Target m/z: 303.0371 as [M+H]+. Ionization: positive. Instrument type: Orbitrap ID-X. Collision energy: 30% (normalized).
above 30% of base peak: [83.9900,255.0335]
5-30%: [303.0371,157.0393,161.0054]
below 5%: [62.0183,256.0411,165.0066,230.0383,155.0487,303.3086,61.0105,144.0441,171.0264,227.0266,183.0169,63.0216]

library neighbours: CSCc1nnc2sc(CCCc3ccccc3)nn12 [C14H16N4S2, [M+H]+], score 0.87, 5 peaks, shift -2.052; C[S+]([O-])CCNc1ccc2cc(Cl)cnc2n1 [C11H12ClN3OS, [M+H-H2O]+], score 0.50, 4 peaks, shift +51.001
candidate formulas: C13H10N4OS2 (+0.7 ppm), C9H15FO6S2 (+1.4 ppm), C12H12ClFN2O2S (+2.0 ppm), C8H2F4N8O (+3.5 ppm), C17H9ClF2O (-3.9 ppm); 38 CHNOPSFCl formulas within 5 ppm
formula: C13H10N4OS2
fragments: 256.0411 C12H8N4OS+; 255.0335 C12H7N4OS+; 62.0183 C2H6S+
groups: thioether; benzene ring; furan
smiles: CSCc1nnc2sc(-c3cc4ccccc4o3)nn12
